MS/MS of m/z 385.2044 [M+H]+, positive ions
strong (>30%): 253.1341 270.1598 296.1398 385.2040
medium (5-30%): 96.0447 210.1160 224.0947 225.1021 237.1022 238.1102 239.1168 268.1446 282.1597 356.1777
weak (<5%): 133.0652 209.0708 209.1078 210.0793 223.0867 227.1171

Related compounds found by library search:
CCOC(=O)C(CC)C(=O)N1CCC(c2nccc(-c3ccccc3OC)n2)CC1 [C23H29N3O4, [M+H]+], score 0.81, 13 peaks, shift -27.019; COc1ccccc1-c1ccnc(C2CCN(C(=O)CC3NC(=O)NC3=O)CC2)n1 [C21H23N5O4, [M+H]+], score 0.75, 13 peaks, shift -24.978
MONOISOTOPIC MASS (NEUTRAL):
384.1962
Which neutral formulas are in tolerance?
C23H29ClN2O (+0.7 ppm), C21H25FN4O2 (+2.5 ppm), C16H28N6O3S (+7.2 ppm); 69 CHNOPSFCl formulas within 10 ppm
Molecular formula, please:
C21H25FN4O2
Formula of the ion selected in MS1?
C21H26FN4O2+
Please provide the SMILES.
COc1ccc(-c2ccnc(C3CCN(C(=O)C4(F)CCNC4)CC3)n2)cc1
Instrument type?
Bruker timsTOF Pro 2
Collision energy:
stepped 20/40/60 eV
CCS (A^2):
193.2
